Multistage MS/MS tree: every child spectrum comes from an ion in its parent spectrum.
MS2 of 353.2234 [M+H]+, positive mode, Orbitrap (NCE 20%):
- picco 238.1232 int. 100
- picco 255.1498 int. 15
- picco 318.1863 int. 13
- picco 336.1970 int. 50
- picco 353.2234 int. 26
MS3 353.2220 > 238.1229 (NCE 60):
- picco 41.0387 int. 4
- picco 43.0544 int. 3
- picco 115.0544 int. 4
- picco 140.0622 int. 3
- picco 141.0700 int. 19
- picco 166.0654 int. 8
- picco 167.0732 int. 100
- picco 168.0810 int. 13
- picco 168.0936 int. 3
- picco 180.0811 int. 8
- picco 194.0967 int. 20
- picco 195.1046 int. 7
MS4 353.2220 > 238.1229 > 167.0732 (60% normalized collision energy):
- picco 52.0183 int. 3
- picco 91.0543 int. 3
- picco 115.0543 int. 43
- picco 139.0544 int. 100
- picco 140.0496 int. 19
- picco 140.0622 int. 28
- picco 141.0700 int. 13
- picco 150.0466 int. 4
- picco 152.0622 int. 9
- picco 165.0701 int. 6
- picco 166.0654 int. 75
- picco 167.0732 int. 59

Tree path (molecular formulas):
C22H29N2O2+ -(C6H13NO)-> C16H16NO+ -(C4H7O)-> C12H9N+
Formula	C22H28N2O2
Smiles	N(c1ccc(-c2ccc(C(C)C)cc2)cc1C(N)=O)C1CCC(O)CC1
Name	Grp94 Inhibitor-1
